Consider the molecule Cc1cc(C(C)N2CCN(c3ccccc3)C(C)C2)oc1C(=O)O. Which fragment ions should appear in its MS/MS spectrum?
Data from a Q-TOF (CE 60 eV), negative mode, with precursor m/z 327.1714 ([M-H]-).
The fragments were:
77.039:7
79.055:7
81.035:15
92.050:99
95.048:3
106.066:100
107.052:8
116.050:6
118.067:23
120.082:6
132.083:5
133.053:4
Ion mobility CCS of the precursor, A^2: 188.6
